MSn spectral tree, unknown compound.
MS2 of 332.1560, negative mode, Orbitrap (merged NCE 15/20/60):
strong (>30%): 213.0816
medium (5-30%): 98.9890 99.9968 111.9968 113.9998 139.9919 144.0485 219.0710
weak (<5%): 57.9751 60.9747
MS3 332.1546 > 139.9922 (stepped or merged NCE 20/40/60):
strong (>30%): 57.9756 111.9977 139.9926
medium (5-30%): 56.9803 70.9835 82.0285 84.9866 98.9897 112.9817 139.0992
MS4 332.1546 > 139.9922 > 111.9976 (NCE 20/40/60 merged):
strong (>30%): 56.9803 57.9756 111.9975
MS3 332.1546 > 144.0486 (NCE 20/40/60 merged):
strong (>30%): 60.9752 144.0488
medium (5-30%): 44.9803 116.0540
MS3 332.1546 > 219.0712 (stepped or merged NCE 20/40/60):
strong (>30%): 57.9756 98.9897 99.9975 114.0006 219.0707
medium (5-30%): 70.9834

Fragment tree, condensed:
C16H22N5OS- -(C12H20N2)-> C4H2N3OS- -(CO)-> C3H2N3S-
C16H22N5OS- -(C10H12N4)-> C6H10NOS-
C16H22N5OS- -(C6H11NO)-> C10H11N4S-
ADDUCT	[M-H]-
FORMULA	C16H23N5OS
SMILES	Cc1ccc(CNn2cnnc2SCC(=O)NC(C)(C)C)cc1
